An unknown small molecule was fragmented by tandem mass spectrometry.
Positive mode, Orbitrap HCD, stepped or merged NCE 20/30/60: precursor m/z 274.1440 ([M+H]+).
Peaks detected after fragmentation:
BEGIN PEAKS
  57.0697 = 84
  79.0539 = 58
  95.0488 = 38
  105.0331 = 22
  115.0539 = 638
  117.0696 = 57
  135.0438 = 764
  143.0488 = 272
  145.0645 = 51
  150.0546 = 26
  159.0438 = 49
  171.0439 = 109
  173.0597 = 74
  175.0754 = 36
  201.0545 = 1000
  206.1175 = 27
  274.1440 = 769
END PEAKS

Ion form [M+H]+; neutral M computed as 274.1440 - 1.0073 = 273.1367.
Within 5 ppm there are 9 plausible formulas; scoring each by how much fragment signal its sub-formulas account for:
C8H21ClFN5O2 -0.2 ppm, 48%
C7H21FN5O3P +0.4 ppm, 96%
C16H19NO3 +0.8 ppm, 100%
C9H19N7OS -1.7 ppm, 47%
C16H19NO3 was retained as the molecular formula: +0.8 ppm, RDBE 8, best fragment agreement.
Product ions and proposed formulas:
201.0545 C12H9O3+, loss of C4H11N
171.0439 C11H7O2+, loss of C5H13NO
143.0488 C10H7O+, loss of C6H13NO2
135.0438 C8H7O2+, loss of C8H13NO
115.0539 C9H7+, loss of C7H13NO3
Which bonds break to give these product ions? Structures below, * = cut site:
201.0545 *C(=O)C=CC=Cc1ccc2c(c1)OCO2
171.0439 *C=CC=Cc1ccc2c(c1)OCO2
Predicted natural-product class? Shikimates and Phenylpropanoids; Phenylpropanoids (C6-C3)
The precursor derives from Piperlonguminine (C16H19NO3), SMILES CC(C)CNC(=O)C=CC=Cc1ccc2c(c1)OCO2.
